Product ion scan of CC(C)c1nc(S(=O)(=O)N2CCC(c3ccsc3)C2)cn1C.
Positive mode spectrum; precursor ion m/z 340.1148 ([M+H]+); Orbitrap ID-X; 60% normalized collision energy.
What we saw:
205.064 605
152.053 141 C8H10NS+
143.063 81 C6H11N2S+
137.042 256 C8H9S+
135.026 131 C8H7S+
123.091 320 C7H11N2+
103.054 151
97.010 202 C5H5S+
96.080 60
58.995 130
55.054 62 C4H7+
42.034 999 C2H4N+
